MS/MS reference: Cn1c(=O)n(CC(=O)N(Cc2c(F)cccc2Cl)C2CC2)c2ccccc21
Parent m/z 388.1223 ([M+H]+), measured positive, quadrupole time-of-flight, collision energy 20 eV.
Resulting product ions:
{143.007, 0.029}(C7H5ClF+)  {161.072, 1.000}  {189.066, 0.930}(C10H9N2O2+)  {200.065, 0.039}(C10H12ClFN+)  {303.070, 0.100}  {388.123, 0.231}(C20H20ClFN3O2+)
CCS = 183.9
